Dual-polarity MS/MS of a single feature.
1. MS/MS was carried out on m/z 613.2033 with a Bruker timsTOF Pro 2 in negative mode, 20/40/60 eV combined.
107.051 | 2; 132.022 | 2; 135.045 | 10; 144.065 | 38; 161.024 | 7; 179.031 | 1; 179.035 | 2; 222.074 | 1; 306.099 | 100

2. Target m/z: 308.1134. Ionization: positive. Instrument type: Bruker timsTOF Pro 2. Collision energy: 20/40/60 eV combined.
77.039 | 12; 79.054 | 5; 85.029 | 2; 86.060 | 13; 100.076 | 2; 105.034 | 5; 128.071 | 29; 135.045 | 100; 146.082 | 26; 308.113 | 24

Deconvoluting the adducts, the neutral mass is 307.1053 from 613.2033 as [2M-H]-; 307.1061 from 308.1134 as [M+H]+.
Determine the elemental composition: C15H17NO6
Annotate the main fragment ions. from the [M+H]+ precursor, 146.082 C6H12NO3+, 135.045 C8H7O2+, 128.071 C6H10NO2+, 86.060 C4H8NO+, 77.039 C6H5+
Candidate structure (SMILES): O=C(O)CC1CN(C(=O)Cc2ccc3c(c2)OCO3)CCO1
